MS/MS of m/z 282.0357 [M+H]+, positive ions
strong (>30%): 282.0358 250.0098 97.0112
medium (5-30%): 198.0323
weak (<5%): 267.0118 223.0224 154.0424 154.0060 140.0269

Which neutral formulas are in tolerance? C6H3F4N7O2 (0.0 ppm), C11H6ClF2N5 (+1.6 ppm), C13H12ClNO2S (+2.5 ppm), C11H5F6NO (+3.2 ppm), C9H16NO3PS2 (-8.9 ppm); 51 CHNOPSFCl formulas within 10 ppm
Candidate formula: C13H12ClNO2S
What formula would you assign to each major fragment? 250.0098 C12H9ClNOS+; 198.0323 C9H9ClNO2+; 97.0112 C5H5S+
NEUTRAL_LOSSES: CH4O (methanol) to 250.0098
Functional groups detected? ester, methoxy, aniline nitrogen, benzene ring, thiophene, aryl chloride
Molecular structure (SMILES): COC(=O)c1ccc(NCc2ccsc2)cc1Cl
Instrument: Bruker timsTOF Pro 2
Energy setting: 20/40/60 eV combined
CCS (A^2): 161.0
